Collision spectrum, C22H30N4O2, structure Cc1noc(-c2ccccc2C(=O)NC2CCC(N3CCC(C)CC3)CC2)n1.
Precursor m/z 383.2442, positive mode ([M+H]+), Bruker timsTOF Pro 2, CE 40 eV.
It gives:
m/z:100.1126 abundance:223 / m/z:130.0294 abundance:141 / m/z:180.1756 abundance:61 / m/z:186.0677 abundance:44 / m/z:187.0510 abundance:999 / m/z:284.1397 abundance:20 / m/z:383.2444 abundance:172
